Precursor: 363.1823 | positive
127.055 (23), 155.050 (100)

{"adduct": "[M+H]+", "formula": "C21H22N4O2", "precursor_ion": "C21H23N4O2+", "fragments": "155.050 C11H7O+, 127.055 C10H7+", "smiles": "Cn1ccc(NC(=O)C2CCCN(C(=O)c3cccc4ccccc34)C2)n1", "instrument": "Bruker timsTOF Pro 2", "collision_energy": "40 eV", "ccs": "186.8"}
